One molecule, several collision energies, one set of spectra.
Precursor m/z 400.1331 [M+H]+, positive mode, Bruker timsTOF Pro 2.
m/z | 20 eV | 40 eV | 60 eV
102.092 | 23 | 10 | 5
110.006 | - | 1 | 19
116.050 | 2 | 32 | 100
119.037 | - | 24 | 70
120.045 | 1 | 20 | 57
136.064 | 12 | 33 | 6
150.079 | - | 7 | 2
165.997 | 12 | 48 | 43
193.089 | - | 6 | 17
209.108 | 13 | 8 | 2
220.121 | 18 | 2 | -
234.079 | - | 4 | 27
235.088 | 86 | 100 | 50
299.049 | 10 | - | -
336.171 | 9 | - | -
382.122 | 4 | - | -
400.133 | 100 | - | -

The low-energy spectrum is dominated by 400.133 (C20H22N3O4S+), the high-energy spectrum by 116.050 (C8H6N+).
Major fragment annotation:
220.121 C12H16N2O2+; 165.997 C7H4NO2S+; 136.064 C7H8N2O+; 120.045 C7H6NO+; 119.037 C7H5NO+; 116.050 C8H6N+; 110.006 C5H4NS+; 102.092 C5H12NO+
What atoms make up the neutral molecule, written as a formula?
C20H21N3O4S
Output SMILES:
c1ccc(C(=O)NCC2CCCO2)c(NS(=O)(=O)Cc2ccccc2C#N)c1
Record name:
2-[(2-cyanophenyl)methanesulfonamido]-N-[(oxolan-2-yl)methyl]benzamide
